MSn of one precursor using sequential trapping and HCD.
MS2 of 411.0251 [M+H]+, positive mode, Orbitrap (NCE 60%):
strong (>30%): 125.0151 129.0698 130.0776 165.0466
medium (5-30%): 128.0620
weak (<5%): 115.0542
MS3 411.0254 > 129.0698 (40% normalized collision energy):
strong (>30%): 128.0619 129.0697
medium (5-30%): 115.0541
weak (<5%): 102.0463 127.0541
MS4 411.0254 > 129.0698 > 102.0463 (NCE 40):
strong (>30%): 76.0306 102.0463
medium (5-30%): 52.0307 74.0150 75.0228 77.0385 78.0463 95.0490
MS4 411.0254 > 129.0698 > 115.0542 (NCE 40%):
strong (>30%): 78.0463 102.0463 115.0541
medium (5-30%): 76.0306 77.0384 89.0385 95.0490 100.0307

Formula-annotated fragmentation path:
C19H18Cl3N2S+ -(C9H9Cl3N2S)-> C10H9+ -(C2H3)-> C8H6+
C19H18Cl3N2S+ -(C9H9Cl3N2S)-> C10H9+ -(CH2)-> C9H7+
Molecular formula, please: C19H17Cl3N2S. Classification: Benzenoids > Benzene and substituted derivatives > Phenylbutylamines. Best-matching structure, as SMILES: Clc1ccc(CCC(Cn2ccnc2)Sc2c(Cl)cccc2Cl)cc1. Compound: Butoconazole.
